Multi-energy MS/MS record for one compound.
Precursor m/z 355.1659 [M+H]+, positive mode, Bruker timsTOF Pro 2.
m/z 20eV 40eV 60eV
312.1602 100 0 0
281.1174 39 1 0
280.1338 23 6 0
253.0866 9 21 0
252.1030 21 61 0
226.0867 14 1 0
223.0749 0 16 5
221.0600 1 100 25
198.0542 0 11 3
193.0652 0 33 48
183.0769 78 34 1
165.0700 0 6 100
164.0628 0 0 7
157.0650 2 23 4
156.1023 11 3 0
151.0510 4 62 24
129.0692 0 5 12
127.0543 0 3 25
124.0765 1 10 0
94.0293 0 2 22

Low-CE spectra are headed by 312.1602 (C19H22NO3+); high-CE spectra are headed by 165.0700 (C13H9+).
State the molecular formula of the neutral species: C20H22N2O4
Substance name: methyl 4-(2-ethoxynaphthalen-1-yl)-1,6-dimethyl-2-oxo-1,2,3,4-tetrahydropyrimidine-5-carboxylate
Give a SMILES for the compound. CCOc1ccc2ccccc2c1C1NC(=O)N(C)C(C)=C1C(=O)OC
